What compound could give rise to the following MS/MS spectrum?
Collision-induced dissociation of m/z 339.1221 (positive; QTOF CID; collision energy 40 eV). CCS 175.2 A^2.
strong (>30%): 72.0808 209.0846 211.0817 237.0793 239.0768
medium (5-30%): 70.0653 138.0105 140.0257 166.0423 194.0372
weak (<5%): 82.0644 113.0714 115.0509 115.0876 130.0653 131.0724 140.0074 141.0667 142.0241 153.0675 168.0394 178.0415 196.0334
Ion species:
[M+H]+
Which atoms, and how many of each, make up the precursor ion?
C15H20ClN4O3+
Write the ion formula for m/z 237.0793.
C12H14ClN2O+
Peaks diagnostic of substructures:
70.0653 = pyrrolinium (proline/pyrrolidine immonium)
Elemental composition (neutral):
C15H19ClN4O3
What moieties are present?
amide; lactam; imide; tertiary amine; urea; benzene ring; aryl chloride
2D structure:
C1(N(C)CC(=O)NC(=O)NC)CCN(c2ccccc2Cl)C1=O
